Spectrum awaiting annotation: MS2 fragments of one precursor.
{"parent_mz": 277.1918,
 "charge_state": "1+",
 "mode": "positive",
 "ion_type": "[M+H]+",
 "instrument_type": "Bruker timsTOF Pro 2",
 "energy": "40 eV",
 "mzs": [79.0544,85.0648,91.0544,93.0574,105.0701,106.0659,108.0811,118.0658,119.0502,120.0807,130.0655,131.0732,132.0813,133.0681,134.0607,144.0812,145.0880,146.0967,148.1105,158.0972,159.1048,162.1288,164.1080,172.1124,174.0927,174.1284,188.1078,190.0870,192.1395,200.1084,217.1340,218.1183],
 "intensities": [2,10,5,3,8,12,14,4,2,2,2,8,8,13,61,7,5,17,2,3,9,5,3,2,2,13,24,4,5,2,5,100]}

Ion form [M+H]+; neutral M computed as 277.1918 - 1.0073 = 276.1845.
Accurate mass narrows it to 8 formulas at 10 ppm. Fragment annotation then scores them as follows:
C9H24N8S +0.2 ppm, 38%
C16H24N2O2 +2.7 ppm, 94%
C11H25ClN6 +5.8 ppm, 58%
C9H21FN8O +8.3 ppm, 66%
C13H28N2O2S -9.5 ppm, 6%
Of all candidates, C16H24N2O2 explains the product ions best (+2.7 ppm, RDBE 6).
Which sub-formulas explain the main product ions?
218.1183 C13H16NO2+, loss of C3H9N
188.1078 C12H14NO+, loss of C4H11NO
174.1284 C12H16N+, loss of C4H9NO2
146.0967 C10H12N+, loss of C6H13NO2
134.0607 C8H8NO+, loss of C8H17NO
108.0811 C7H10N+, loss of C9H15NO2
106.0659 C7H8N+, loss of C9H17NO2
Structure: Cc1cc(NC2CCOC2C)ccc1C(=O)NC(C)C (C16H24N2O2).
